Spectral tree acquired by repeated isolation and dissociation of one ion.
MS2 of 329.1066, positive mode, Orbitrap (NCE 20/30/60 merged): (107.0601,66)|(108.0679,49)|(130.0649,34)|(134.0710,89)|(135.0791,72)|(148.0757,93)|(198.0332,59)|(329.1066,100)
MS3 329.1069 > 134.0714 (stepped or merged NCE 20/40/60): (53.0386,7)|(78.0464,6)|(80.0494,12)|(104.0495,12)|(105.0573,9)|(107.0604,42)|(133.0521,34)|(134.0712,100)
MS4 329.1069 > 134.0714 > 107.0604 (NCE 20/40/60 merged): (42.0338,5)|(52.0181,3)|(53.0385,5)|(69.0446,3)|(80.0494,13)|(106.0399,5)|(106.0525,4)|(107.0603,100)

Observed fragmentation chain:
C16H17N4O2S+ -(C9H9NO2S)-> C7H8N3+ -(CHN)-> C6H7N2+
Note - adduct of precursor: [M+H]+
So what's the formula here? C16H16N4O2S
SMILES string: Cn1ccc2cccc(S(=O)(=O)Nc3cnc(C4CC4)nc3)c21
